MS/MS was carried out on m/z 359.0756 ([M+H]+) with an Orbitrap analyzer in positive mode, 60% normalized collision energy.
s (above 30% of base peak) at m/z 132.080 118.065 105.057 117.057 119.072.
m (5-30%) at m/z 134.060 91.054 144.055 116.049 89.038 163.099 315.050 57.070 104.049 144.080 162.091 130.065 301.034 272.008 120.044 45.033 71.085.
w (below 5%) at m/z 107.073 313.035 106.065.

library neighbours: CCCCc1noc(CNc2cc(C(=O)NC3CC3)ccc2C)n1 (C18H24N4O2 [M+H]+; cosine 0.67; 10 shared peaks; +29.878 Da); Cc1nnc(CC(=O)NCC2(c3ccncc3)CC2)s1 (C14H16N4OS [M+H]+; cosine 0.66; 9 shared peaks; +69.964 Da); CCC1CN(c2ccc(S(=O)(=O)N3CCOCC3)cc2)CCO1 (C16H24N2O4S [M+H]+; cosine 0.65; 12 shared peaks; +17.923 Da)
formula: C16H14ClF3N2O2
precursor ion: C16H15ClF3N2O2+
fragments: 132.080 C9H10N+, 119.072 C8H9N+, 118.065 C8H8N+, 117.057 C8H7N+, 105.057 C7H7N+
smiles: FC(F)(F)c1cnc(Oc2ccc(N3CCOCC3)cc2)c(Cl)c1
